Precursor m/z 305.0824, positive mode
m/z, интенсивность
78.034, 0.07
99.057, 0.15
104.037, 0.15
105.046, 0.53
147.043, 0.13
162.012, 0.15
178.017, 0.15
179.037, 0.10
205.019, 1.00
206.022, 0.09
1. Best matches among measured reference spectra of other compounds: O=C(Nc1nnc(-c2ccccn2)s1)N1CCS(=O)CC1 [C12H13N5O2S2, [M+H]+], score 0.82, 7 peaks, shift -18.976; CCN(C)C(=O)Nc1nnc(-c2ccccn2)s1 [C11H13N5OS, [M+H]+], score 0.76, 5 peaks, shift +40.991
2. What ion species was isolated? [M+H]+
3. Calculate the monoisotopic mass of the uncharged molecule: 304.0742
4. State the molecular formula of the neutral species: C12H12N6O2S
5. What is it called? 3-oxo-N-[5-(pyridin-2-yl)-1,3,4-thiadiazol-2-yl]piperazine-1-carboxamide
6. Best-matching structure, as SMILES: O=C1CN(C(=O)Nc2nnc(-c3ccccn3)s2)CCN1
7. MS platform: Bruker timsTOF Pro 2
8. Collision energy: 60 eV
9. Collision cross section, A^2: 135.0
